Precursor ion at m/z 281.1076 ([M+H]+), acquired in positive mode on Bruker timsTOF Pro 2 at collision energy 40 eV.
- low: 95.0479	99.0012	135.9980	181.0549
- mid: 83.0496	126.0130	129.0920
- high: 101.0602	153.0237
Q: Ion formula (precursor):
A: C12H17N4O2S+
Q: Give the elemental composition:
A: C12H16N4O2S
Q: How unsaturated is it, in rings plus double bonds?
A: 7
Q: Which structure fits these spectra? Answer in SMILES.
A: c12ncncc1[nH]c(SC(C)CCC(=O)OCC)n2
